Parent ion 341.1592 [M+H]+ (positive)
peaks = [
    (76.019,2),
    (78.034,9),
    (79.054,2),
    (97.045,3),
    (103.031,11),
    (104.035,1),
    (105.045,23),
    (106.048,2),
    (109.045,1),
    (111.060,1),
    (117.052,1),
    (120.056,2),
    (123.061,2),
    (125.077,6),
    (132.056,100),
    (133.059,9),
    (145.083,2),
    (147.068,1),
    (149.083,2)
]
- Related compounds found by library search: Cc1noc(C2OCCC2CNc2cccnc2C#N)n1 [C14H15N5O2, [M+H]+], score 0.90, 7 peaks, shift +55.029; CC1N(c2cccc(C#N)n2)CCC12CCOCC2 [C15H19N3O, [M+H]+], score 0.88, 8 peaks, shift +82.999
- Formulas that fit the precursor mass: C16H19F3N4O (+2.4 ppm), C10H22ClFN8O2 (-5.6 ppm), C21H24O2S (+6.5 ppm); 49 CHNOPSFCl formulas within 10 ppm
- Proposed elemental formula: C16H19F3N4O
- Tentative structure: O=C(CC1CCC(C(F)(F)F)CC1)NCc1nc2cccnc2[nH]1
- Instrument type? Bruker timsTOF Pro 2
- Energy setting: 60 eV
- Collision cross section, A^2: 173.7
